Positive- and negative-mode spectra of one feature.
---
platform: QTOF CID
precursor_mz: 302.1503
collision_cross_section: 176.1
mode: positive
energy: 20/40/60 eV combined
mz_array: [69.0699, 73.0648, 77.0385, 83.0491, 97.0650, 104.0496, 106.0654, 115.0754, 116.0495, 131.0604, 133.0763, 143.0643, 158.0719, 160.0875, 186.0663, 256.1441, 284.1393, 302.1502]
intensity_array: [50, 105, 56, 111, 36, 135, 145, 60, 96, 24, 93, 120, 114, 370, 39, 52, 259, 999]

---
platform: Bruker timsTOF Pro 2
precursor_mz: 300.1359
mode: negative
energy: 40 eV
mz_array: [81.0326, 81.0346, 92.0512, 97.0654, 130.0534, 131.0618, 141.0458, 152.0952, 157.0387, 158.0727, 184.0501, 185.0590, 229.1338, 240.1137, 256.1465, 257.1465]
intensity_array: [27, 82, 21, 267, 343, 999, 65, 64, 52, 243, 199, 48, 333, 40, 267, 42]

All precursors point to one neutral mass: 301.1430 from 302.1503 as [M+H]+; 301.1432 from 300.1359 as [M-H]-.
Suggest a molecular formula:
C16H19N3O3
Major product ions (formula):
from the [M-H]- precursor, 256.1465 C15H18N3O-; 184.0501 C10H6N3O-; 158.0727 C9H8N3-; 97.0654 C6H9O-; 81.0346 C5H5O-
2D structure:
CC(C)(CC(=O)O)CC(=O)Nc1cnn(-c2ccccc2)c1
